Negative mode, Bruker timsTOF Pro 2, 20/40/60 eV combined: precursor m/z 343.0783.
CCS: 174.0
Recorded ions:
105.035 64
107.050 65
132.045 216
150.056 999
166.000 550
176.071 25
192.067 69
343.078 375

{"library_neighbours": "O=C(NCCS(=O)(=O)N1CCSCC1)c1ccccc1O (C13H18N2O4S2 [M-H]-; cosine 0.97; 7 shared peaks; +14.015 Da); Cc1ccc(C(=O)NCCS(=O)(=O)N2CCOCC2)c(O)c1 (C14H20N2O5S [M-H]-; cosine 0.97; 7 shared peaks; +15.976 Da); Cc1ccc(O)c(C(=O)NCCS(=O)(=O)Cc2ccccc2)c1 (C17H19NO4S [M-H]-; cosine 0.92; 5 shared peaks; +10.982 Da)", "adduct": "[M-H]-", "neutral_mass": "344.0864", "candidate_formulas": "C9H18ClF5N4S (-1.5 ppm), C14H20N2O4S2 (-2.5 ppm), C13H23F2O2PS2 (+3.1 ppm), C12H14F2N6O2S (-3.3 ppm); 101 CHNOPSFCl formulas within 10 ppm", "formula": "C14H20N2O4S2", "groups": "amide, phenol, sulfonamide, thioether, benzene ring", "smiles": "Cc1ccc(C(=O)NCCS(=O)(=O)N2CCSCC2)c(O)c1"}
